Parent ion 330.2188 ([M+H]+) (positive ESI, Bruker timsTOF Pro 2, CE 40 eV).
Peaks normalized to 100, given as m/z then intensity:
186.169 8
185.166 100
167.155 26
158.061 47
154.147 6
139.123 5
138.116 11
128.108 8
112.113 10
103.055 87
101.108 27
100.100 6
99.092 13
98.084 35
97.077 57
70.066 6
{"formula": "C19H27N3O2", "smiles": "CCC(C)(O)CN1CCN(Cc2nc(-c3ccccc3)co2)CC1", "name": "2-methyl-1-{4-[(4-phenyl-1,3-oxazol-2-yl)methyl]piperazin-1-yl}butan-2-ol"}
